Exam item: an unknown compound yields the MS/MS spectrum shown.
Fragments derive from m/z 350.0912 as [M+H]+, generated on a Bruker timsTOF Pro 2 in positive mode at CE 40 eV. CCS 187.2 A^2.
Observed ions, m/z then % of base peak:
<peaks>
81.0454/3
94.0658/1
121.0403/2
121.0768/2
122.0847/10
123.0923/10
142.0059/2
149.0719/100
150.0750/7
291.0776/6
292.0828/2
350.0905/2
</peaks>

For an [M+H]+ ion, the uncharged species has mass 350.0912 - 1.0073 = 349.0839 Da.
Elemental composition C16H16ClN3O4 (+2.8 ppm, RDBE 10), picked from 101 formulas within 10 ppm.
The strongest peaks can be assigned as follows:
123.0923 C7H11N2+, loss of C9H6ClNO4
122.0847 C7H10N2+, loss of C9H7ClNO4
Possible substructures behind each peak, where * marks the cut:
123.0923 *c1cnn2c1CCCC2
122.0847 *c1cnn2c1CCCC2
Formula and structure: C16H16ClN3O4; O=C(O)COc1ccc(NC(=O)c2cnn3c2CCCC3)cc1Cl
